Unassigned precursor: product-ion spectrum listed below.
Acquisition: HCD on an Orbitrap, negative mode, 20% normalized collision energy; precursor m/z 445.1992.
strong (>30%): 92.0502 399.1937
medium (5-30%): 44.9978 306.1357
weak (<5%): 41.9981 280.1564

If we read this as [M+HCOO]-, the neutral should be 445.1992 - 44.9982 = 400.2010 Da.
45 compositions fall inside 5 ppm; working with C23H24N6O (-0.4 ppm; RDBE 15).
Assign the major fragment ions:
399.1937 C23H23N6O-, loss of formic acid from the adduct (CH2O2)
306.1357 C17H16N5O-, loss of C7H9NO2
280.1564 C16H18N5-, loss of C8H7NO3
92.0502 C6H6N-, loss of C18H19N5O3
Assigned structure O=C(Nc1ccccc1)N1CCC(Nc2nc(-c3cccnc3)nc3c2CCC3)C1; molecular formula C23H24N6O.
